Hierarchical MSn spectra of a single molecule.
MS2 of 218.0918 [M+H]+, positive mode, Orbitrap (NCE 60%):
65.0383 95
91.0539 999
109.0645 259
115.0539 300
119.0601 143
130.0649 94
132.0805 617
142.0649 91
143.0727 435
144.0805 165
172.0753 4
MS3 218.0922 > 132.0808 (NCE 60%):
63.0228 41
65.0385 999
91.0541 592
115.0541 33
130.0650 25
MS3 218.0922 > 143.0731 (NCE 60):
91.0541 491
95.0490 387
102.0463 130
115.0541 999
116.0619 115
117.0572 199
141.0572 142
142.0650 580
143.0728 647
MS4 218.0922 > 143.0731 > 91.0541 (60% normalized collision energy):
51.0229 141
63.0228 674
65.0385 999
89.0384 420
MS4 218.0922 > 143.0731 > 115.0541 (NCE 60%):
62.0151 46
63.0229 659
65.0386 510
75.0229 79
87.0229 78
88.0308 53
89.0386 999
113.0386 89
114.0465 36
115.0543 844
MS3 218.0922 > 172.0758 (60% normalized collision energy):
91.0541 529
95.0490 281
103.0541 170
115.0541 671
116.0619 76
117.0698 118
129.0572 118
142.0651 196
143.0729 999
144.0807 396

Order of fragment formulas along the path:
C11H12N3O2+ -(H2N2O)-> C11H10NO+
Formula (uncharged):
C11H11N3O2
What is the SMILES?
Cc1ccc(-n2nnc(C(=O)O)c2C)cc1
